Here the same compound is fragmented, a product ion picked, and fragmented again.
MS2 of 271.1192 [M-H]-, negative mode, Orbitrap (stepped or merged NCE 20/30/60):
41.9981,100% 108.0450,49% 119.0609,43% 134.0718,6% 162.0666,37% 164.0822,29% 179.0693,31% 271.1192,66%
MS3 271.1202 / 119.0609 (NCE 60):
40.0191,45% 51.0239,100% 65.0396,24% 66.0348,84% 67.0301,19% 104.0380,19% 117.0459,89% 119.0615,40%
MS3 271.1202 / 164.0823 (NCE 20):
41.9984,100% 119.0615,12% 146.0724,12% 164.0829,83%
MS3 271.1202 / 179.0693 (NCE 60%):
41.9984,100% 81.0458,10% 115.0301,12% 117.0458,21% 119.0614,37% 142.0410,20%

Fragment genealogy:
C14H15N4O2-, minus C7H8N2O2 gives C7H7N2-
C14H15N4O2-, minus C6H5NO gives C8H10N3O-
C14H15N4O2-, minus C6H6N gives C8H9N3O2-
Question: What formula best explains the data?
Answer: C14H16N4O2
Question: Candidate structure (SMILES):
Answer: O=C(NOCc1cccnc1)C1CCCc2cn[nH]c21
